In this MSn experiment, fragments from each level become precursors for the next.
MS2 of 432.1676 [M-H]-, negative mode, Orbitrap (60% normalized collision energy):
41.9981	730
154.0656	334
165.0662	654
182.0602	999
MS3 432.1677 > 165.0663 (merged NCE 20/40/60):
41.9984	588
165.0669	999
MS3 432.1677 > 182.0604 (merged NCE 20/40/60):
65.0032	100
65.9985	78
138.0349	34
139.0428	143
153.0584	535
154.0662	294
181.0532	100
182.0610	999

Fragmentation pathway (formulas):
C23H22N5O4- -(C15H13N3O2)-> C8H9N2O2-
1. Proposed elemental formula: C23H23N5O4
2. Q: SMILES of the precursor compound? c1(-c2ccc(C)cc2)cc(C(=O)NCC2CCCC23NC(=O)NC3=O)c2c(C)noc2n1
